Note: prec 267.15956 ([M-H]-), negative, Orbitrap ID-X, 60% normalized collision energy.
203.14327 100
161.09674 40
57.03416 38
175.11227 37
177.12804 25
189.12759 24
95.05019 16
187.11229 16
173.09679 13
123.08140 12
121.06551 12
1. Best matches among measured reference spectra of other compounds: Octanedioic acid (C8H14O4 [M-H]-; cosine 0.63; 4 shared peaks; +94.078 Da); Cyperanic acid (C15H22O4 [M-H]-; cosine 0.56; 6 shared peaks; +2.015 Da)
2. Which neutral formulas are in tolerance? C10H25ClN4O2 (+0.9 ppm), C15H24O4 (-2.3 ppm), C16H25FS (+2.7 ppm), C8H24N6O2S (-4.9 ppm); 7 CHNOPSFCl formulas within 5 ppm
3. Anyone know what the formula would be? C15H24O4
4. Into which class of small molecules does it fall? Lipids and lipid-like molecules > Prenol lipids > Sesquiterpenoids
5. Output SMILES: C12(C)CCC(C(=C)C(=O)O)CC1C(C)(O)C(O)CC2
6. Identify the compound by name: 3alpha-hydroxyilicic acid
